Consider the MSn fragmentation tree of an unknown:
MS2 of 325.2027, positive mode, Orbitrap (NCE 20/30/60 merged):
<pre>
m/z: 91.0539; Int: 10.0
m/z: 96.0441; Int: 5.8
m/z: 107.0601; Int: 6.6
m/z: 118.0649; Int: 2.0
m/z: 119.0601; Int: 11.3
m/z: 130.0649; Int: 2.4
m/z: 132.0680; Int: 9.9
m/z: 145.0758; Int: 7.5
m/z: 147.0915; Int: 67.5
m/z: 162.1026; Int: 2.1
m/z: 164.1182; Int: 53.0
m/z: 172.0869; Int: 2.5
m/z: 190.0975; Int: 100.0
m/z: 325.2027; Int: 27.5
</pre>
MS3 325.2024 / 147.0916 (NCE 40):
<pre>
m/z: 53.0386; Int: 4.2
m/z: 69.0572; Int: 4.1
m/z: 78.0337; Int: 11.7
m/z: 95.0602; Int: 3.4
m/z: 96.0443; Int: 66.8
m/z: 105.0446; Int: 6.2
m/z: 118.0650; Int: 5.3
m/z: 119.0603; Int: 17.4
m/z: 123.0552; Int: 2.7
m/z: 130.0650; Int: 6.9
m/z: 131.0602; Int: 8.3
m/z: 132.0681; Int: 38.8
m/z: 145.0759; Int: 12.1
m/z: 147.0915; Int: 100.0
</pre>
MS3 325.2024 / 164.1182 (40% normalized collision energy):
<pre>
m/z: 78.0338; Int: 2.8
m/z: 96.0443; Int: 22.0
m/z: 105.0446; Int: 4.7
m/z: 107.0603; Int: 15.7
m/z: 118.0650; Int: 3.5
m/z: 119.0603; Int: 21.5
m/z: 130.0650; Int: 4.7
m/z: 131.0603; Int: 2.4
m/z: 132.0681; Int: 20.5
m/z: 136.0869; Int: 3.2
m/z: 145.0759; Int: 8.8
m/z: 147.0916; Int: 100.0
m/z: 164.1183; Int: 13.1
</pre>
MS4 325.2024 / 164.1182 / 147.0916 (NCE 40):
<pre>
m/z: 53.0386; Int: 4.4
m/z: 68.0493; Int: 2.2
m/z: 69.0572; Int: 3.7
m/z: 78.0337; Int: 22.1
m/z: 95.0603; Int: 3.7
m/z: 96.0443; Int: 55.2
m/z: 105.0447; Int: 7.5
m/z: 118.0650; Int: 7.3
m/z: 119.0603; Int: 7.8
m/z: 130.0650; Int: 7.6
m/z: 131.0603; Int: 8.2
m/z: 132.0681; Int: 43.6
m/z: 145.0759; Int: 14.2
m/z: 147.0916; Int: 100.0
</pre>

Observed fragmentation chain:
C19H25N4O+, minus C10H14N2O gives C9H11N2+
C19H25N4O+, minus C10H11NO gives C9H14N3+, minus H3N gives C9H11N2+
1. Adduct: [M+H]+
2. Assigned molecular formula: C19H24N4O
3. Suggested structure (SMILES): C1C(NC(=O)NCCCc2ccccc2)CCN1c1ccccn1
